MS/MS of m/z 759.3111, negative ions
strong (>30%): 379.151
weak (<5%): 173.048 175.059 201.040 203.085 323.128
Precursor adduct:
[2M-H]-
Empirical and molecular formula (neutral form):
C19H20N6O3
Suggested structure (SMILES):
CCC(=O)Nc1ccc(NC(=O)c2cnn(-c3ccc(=O)[nH]n3)c2C)cc1C
MS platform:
Bruker timsTOF Pro 2
Energy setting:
20/40/60 eV combined
CCS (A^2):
269.0
